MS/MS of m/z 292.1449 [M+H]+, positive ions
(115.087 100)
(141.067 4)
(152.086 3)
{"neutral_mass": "291.1383", "candidate_formulas": "C10H18F5N3O (+2.1 ppm), C15H18FN3O2 (-2.3 ppm), C12H19F2N3O3 (-6.3 ppm), C15H21N3OS (-10.0 ppm); 21 CHNOPSFCl formulas within 10 ppm", "formula": "C15H18FN3O2", "rdbe": "8", "smiles": "CN1CCC(NC(=O)NC2CC2c2cccc(F)c2)C1=O", "instrument": "Bruker timsTOF Pro 2", "collision_energy": "20 eV", "ccs": "165.9"}
